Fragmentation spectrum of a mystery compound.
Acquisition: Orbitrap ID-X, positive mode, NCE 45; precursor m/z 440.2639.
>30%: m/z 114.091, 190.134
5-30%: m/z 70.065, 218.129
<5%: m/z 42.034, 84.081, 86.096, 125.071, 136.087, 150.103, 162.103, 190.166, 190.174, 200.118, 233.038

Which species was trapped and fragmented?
[M+H]+
Calculate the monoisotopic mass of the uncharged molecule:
439.2583
Molecular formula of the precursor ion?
C24H34N5O3+
What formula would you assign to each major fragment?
218.129 C12H16N3O+; 190.134 C11H16N3+; 162.103 C9H12N3+; 136.087 C7H10N3+; 114.091 C6H12NO+; 84.081 C5H10N+; 70.065 C4H8N+
The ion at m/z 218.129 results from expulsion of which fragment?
C12H18N2O2
Anyone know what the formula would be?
C24H33N5O3
Double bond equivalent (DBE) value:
11
What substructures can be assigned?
amide, tertiary amine, aniline nitrogen, benzene ring, piperidine, morpholine, pyrimidine
What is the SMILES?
C1CN(CCOc2ccccc2NC(=O)C2CCCN(c3nc(C)cc(C)n3)C2)CCO1
Can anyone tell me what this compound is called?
EiM08-38574
